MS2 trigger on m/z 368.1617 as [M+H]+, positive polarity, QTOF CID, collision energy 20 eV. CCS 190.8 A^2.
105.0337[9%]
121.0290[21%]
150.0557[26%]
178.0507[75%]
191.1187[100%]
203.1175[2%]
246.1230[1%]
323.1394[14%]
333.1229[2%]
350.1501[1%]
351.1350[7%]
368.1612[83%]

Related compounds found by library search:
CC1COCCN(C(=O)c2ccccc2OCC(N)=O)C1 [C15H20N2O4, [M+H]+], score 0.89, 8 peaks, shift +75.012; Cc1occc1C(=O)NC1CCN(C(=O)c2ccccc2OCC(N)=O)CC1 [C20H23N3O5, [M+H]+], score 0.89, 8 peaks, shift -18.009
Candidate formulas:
C20H21N3O4 (+3.3 ppm), C12H23ClF5N5 (-4.9 ppm), C17H31ClFNS2 (-7.1 ppm); 74 CHNOPSFCl formulas within 10 ppm
Molecular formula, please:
C20H21N3O4
Fragment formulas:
323.1394 C19H19N2O3+, 191.1187 C11H15N2O+, 178.0507 C9H8NO3+, 150.0557 C8H8NO2+, 121.0290 C7H5O2+
Give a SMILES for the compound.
NC(=O)COc1ccccc1C(=O)N1CCN(C(=O)c2ccccc2)CC1
Can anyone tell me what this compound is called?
2-[2-(4-benzoylpiperazine-1-carbonyl)phenoxy]acetamide
